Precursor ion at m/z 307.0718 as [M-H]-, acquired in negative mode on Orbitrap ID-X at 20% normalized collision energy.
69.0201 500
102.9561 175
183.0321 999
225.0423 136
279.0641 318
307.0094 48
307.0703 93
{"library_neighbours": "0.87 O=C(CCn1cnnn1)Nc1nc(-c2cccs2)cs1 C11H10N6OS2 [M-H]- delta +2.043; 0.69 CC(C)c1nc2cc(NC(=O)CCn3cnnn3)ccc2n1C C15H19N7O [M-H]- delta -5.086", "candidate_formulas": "C12H13ClN6O2 (+0.7 ppm), C15H14F2N2OS (-1.3 ppm), C16H15F2O2P (+4.2 ppm); 31 CHNOPSFCl formulas within 5 ppm", "formula": "C12H13ClN6O2", "groups": "amide; benzene ring; aryl chloride", "smiles": "CNC(=O)c1cc(NC(=O)CCn2cnnn2)ccc1Cl"}
